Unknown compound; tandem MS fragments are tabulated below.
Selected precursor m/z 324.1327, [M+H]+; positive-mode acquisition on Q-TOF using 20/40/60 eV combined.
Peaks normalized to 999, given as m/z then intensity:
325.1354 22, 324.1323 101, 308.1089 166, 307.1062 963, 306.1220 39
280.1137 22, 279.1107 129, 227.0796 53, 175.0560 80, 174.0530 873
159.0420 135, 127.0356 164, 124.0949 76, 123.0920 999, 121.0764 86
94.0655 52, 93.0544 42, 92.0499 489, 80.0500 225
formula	C16H16F3N3O
smiles	c1cc(C(N)C(=O)N(C)Cc2ccccn2)cc(C(F)(F)F)c1
